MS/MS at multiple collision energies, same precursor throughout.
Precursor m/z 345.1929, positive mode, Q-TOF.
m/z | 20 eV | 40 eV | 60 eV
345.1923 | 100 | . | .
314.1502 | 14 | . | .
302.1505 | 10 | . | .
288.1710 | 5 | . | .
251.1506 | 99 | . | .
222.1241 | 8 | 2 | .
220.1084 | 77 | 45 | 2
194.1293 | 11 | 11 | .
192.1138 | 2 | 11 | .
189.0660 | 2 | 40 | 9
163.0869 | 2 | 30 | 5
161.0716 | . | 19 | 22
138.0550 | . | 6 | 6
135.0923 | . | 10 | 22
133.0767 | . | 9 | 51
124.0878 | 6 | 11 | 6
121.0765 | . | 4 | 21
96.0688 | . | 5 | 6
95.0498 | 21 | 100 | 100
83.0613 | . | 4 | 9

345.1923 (C18H25N4O3+) rules the low-energy spectrum, and 95.0498 (C6H7O+) rules the high-energy one.
1. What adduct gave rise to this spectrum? [M+H]+
2. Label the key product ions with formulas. 314.1502 C17H20N3O3+; 251.1506 C12H19N4O2+; 220.1084 C11H14N3O2+; 194.1293 C10H16N3O+; 192.1138 C10H14N3O+; 189.0660 C10H9N2O2+; 163.0869 C9H11N2O+; 161.0716 C9H9N2O+
3. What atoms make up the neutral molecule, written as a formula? C18H24N4O3
4. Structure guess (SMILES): Cc1occc1CN(C)C(=O)C1CCC(=O)N(C)C1c1nccn1C
